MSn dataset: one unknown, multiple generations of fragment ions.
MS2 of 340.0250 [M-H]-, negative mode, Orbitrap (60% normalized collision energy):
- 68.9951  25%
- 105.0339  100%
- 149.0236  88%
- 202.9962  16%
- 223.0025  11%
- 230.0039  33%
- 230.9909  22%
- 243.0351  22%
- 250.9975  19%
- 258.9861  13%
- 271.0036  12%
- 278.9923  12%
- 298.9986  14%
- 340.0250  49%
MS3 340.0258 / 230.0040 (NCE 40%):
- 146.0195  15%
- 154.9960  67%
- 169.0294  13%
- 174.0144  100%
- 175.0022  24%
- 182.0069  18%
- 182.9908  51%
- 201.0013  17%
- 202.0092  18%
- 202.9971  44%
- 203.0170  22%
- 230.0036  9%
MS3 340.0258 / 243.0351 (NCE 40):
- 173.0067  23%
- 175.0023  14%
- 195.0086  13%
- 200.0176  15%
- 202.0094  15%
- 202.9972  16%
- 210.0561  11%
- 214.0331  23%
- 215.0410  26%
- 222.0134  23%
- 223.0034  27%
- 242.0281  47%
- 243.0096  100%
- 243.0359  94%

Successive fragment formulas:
C15H9F3NO3S-, minus C2F3O gives C13H9NO2S-
1. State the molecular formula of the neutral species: C15H10F3NO3S
2. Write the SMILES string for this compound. Cc1nc(-c2c(C(F)(F)F)oc3cc(O)cc(C)c3c2=O)cs1
